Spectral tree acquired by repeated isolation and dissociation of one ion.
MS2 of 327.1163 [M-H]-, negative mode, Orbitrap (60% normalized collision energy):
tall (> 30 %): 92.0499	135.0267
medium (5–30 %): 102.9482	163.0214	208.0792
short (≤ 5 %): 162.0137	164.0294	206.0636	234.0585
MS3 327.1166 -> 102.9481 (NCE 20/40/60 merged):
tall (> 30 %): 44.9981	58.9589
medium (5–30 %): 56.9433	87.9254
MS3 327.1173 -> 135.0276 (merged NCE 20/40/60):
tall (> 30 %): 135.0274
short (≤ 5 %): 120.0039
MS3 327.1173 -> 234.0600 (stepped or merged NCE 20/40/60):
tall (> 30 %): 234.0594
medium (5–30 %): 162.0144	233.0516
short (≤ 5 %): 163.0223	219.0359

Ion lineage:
C18H19N2O2S- -(C10H12N2O2)-> C8H7S-
C18H19N2O2S- -(C6H7N)-> C12H12NO2S-
Top-ranked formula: C18H20N2O2S. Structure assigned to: N2,N2-DIMETHYL-N5-PHENYL-4,5,6,7-TETRAHYDRO-1-BENZOTHIOPHENE-2,5-DICARBOXAMIDE. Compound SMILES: c1c(C(=O)N(C)C)sc2c1CC(C(=O)Nc1ccccc1)CC2.
